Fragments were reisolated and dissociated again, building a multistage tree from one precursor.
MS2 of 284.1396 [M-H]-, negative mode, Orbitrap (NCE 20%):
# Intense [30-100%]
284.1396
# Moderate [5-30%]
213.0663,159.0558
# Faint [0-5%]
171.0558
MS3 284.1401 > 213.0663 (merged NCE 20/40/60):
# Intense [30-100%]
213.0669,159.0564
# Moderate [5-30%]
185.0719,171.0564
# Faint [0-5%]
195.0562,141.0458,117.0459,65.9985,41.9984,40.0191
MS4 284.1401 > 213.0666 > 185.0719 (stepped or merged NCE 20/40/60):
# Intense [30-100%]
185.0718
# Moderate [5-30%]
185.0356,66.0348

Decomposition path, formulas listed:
C16H18N3O2- -(C4H9N)-> C12H9N2O2- -(CO)-> C11H9N2O-
FORMULA	C16H19N3O2
SMILES	CC1CC1NC(=O)CCCc1nc2ccccc2c(=O)[nH]1
